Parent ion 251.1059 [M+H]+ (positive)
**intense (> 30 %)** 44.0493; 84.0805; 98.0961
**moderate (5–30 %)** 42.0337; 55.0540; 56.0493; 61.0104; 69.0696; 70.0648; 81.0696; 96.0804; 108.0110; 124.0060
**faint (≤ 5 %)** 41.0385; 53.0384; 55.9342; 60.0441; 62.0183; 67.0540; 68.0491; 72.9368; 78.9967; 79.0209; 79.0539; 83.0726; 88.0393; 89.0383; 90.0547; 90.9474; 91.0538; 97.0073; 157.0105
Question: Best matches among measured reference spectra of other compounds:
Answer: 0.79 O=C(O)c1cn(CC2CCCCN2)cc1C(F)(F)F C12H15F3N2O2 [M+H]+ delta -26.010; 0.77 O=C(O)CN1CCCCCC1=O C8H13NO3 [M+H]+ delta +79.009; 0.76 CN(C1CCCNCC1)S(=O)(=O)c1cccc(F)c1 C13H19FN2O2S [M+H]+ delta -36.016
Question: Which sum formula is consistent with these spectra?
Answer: C9H18N2O4S
Question: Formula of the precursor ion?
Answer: C9H19N2O4S+
Question: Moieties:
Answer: carboxylic acid, sulfonamide, piperidine
Question: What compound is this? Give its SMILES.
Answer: CC1CCCCN1S(=O)(=O)N(C)CC(=O)O
Question: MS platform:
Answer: Orbitrap ID-X
Question: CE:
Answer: NCE 60
